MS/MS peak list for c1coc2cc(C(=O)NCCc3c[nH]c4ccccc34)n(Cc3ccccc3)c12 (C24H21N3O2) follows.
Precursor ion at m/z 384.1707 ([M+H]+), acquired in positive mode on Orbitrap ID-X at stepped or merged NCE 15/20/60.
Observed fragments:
STRONG	196.0755 [C13H10NO+] 224.0706 [C14H10NO2+]
MEDIUM	91.0540 [C7H7+] 144.0804 [C10H10N+] 167.0729 [C12H9N+] 168.0807 [C12H10N+] 187.0865 [C11H11N2O+] 198.0911 [C13H12NO+]
WEAK	118.0411 141.0697 195.0676 [C13H9NO+] 384.1714 [C24H22N3O2+]
